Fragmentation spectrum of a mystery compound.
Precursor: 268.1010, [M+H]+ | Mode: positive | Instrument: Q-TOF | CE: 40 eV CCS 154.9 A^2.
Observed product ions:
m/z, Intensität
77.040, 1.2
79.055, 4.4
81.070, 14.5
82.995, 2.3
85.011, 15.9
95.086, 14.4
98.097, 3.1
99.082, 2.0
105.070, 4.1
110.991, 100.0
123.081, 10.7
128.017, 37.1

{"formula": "C13H17NO3S", "groups": "carboxylic acid; amide; thiophene", "smiles": "O=C(O)CC1(NC(=O)c2cccs2)CCCCC1"}
